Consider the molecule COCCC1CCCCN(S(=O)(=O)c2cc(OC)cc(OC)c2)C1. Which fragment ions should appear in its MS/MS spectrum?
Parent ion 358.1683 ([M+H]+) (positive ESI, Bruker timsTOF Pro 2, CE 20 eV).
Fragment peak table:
m/z,norm. int.
109.1019,0.038
124.1131,0.070
125.1208,0.115
137.0607,0.038
201.0230,0.064
230.0492,0.108
244.0647,0.030
270.0802,0.050
326.1431,1.000
358.1697,0.160
